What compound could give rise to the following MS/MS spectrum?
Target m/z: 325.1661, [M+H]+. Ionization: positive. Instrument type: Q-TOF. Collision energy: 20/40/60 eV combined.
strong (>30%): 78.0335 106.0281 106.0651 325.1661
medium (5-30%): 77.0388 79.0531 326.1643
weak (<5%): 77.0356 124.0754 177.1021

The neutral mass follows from [M+H]+ as 325.1661 - 1.0073 = 324.1588 Da.
Of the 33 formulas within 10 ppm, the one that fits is C18H20N4O2 (+0.6 ppm, RDBE 11).
Here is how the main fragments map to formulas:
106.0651 C7H8N+, loss of C11H13N3O2
106.0281 C6H4NO+, loss of C12H17N3O
78.0335 C5H4N+, loss of C13H17N3O2
77.0388 C6H5+, loss of C12H16N4O2
These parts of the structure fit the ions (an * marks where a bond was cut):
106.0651 *c1cc(CC)ccn1
106.0281 *C(=O)c1cccnc1
78.0335 *c1cccnc1
Everything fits 1-(4-ethylpyridine-2-carbonyl)-4-(pyridine-3-carbonyl)piperazine, C18H20N4O2, SMILES c1ncccc1C(=O)N1CCN(C(=O)c2cc(CC)ccn2)CC1.
